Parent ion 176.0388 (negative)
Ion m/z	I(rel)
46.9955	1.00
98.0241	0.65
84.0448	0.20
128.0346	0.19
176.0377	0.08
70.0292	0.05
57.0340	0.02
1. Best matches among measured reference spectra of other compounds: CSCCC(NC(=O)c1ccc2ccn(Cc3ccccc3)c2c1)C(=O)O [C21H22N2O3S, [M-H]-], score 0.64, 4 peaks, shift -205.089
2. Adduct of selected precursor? [M-H]-
3. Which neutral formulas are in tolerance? C6H11NO3S (+0.6 ppm), C4H5F2N5O (-0.8 ppm), C6H9ClFN3 (-4.7 ppm)
4. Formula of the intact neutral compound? C6H11NO3S
5. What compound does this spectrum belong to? N-formyl-L-methionine
6. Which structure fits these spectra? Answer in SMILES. CSCCC(NC=O)C(=O)O
7. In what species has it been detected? Phaseolus vulgaris, Caenorhabditis elegans
8. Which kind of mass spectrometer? Orbitrap ID-X
9. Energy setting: 30% (normalized)
